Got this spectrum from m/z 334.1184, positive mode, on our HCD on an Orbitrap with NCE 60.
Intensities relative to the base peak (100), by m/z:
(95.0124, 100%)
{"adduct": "[M+H]+", "neutral_mass": "333.1113", "formula": "C19H15N3O3", "rdbe": "14", "smiles": "CCOc1nc(-c2ccccc2)ccc1-c1noc(-c2ccco2)n1"}
